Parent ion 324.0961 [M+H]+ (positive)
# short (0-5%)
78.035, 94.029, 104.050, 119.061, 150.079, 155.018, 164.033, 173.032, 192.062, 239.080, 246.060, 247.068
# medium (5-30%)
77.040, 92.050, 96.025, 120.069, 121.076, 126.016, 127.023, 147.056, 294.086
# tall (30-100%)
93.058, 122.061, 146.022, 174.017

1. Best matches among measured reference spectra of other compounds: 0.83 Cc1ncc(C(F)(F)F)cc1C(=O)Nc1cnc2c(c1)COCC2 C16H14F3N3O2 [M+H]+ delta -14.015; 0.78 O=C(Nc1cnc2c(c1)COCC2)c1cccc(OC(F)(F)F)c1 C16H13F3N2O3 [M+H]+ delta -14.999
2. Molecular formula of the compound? C15H12F3N3O2
3. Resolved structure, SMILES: FC(F)(F)c1ccc(C(=O)Nc2cnc3c(c2)COCC3)cn1
4. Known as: N-{5H,7H,8H-pyrano[4,3-b]pyridin-3-yl}-6-(trifluoromethyl)pyridine-3-carboxamide
5. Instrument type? Bruker timsTOF Pro 2
6. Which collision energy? 60 eV
7. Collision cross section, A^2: 177.9
